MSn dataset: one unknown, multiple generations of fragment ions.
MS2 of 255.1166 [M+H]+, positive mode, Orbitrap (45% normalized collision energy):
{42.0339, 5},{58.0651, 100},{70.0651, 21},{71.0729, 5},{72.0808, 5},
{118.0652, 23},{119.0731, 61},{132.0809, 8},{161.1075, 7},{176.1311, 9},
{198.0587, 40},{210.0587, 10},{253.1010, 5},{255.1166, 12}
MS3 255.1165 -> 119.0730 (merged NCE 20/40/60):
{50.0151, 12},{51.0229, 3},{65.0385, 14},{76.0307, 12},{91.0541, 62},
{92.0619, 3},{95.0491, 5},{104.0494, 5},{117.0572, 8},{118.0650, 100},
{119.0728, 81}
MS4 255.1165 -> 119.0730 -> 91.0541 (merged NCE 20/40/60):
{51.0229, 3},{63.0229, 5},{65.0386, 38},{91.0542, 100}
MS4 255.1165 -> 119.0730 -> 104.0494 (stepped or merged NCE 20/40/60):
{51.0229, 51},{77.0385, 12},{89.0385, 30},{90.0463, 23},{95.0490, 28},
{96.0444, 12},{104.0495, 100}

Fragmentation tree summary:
C12H19N2O2S+ -(C4H10NO2S)-> C8H9N+ -(CH2N)-> C7H7+
C12H19N2O2S+ -(C4H10NO2S)-> C8H9N+ -(CH3)-> C7H6N+
1. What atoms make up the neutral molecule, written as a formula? C12H18N2O2S
2. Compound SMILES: CN1CCN(c2ccc(S(C)(=O)=O)cc2)CC1
